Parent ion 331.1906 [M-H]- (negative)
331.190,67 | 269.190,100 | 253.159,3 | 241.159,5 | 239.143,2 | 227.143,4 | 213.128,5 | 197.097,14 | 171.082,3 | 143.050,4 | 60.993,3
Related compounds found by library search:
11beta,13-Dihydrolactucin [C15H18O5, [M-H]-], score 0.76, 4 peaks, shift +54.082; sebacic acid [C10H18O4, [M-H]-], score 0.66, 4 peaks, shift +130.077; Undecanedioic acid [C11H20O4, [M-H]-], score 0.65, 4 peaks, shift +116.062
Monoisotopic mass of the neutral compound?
332.1988
Possible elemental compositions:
C15H28F4O3 (+1.3 ppm), C21H29FS (+1.4 ppm), C18H30F2OS (-2.0 ppm), C20H28O4 (-2.7 ppm); 12 CHNOPSFCl formulas within 5 ppm
Elemental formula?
C20H28O4
What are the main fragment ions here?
269.190 C19H25O-, 241.159 C17H21O-, 227.143 C16H19O-, 213.128 C15H17O-, 197.097 C14H13O-
Anyone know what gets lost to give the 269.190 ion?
CH2O3
Class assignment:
Hydrophenanthrenes
Compound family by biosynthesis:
Terpenoids; Diterpenoids
Inferred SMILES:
C12CC(=O)C3=CC(C)(C=C)CCC3(O)C1(C(=O)O)CCCC2(C)C
Name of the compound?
sphaeropsidin C
MS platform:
Orbitrap ID-X
Which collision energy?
stepped or merged NCE 20/30/60
